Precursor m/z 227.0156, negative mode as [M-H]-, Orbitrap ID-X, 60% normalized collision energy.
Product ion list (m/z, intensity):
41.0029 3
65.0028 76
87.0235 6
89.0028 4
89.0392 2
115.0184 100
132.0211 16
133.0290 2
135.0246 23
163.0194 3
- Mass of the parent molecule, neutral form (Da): 228.0234
- Determine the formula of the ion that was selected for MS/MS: C10H5F2O4-
- Give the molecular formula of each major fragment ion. 163.0194 C9H4FO2-, 135.0246 C8H4FO-, 132.0211 C8H4O2-, 115.0184 C8H3O-, 87.0235 C7H3-
- Can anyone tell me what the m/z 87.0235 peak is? C7H3-
- Which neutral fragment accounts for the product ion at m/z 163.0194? CHFO2
- Which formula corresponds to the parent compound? C10H6F2O4
- Unsaturation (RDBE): 7
- What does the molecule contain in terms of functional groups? carboxylic acid; benzene ring; furan
- SMILES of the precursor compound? O=C(O)c1cc2ccc(OC(F)F)cc2o1
